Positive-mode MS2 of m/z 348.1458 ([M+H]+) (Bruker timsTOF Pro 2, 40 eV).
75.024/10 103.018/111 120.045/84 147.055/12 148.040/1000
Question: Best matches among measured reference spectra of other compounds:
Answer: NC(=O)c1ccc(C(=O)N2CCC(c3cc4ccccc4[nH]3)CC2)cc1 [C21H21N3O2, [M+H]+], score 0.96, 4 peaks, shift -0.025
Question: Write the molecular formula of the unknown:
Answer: C19H17N5O2
Question: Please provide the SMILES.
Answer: NC(=O)c1ccc(C(=O)N2CC(n3cc(-c4ccccc4)nn3)C2)cc1
